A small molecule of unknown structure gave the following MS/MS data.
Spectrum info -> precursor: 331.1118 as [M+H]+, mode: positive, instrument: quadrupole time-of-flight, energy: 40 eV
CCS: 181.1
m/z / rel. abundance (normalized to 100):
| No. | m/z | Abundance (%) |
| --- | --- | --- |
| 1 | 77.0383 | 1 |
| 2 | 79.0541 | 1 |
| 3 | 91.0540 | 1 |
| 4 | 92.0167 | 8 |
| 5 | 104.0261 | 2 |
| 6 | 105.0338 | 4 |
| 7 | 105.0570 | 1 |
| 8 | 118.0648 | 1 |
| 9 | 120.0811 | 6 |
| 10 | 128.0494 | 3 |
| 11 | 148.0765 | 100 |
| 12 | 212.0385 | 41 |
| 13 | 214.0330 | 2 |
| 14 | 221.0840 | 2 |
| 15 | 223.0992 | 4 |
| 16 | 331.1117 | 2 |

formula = C17H18N2O3S
smiles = CN(C)S(=O)(=O)c1ccc(C(=O)N2CCc3ccccc32)cc1
